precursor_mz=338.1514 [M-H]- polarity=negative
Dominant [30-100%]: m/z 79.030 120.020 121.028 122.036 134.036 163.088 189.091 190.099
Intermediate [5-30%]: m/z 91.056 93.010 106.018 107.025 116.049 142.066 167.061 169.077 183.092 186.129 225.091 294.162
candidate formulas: C19H21N3O3 (+1.1 ppm), C14H21F4N3O2 (+5.0 ppm), C9H19F6N7 (-5.7 ppm), C14H19F2N7O (-9.5 ppm); 45 CHNOPSFCl formulas within 10 ppm
formula: C19H21N3O3
fragments: 190.099 C10H12N3O-, 122.036 C5H4N3O-, 120.020 C5H2N3O-
rdbe: 11
smiles: c1cccc(CCN(C(=O)c2cnc(C(=O)O)cn2)C2CCCC2)c1
instrument: Bruker timsTOF Pro 2
collision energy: 40 eV
ccs: 192.5
